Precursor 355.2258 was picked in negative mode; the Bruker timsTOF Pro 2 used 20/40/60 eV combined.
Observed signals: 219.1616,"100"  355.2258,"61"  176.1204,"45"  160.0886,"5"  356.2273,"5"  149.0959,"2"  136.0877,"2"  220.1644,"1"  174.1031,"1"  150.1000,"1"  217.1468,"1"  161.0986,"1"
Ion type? [M-H]-
Give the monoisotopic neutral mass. 356.2325
Formula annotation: C19H28N6O
Precursor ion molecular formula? C19H27N6O-
Q: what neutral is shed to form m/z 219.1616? C7H8N2O
Inferred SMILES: COc1ncc(CN2CC(c3nc(C(C)C)n[nH]3)C(C3CC3)C2)c(C)n1
